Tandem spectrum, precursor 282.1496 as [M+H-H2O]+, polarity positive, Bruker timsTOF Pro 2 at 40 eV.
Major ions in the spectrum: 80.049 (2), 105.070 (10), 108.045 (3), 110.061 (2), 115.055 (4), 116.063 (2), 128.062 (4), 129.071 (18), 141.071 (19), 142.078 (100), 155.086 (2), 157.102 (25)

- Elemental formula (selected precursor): C18H20NO2+
- Neutral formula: C18H21NO3
- Substructures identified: carboxylic acid, amide, benzene ring, piperidine, pyrrolidine
- Annotated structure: Cc1ccc(C23CC2CN(C(=O)C2CCC2C(=O)O)C3)cc1
- Name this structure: rac-(1R,2S)-2-[1-(4-methylphenyl)-3-azabicyclo[3.1.0]hexane-3-carbonyl]cyclobutane-1-carboxylic acid
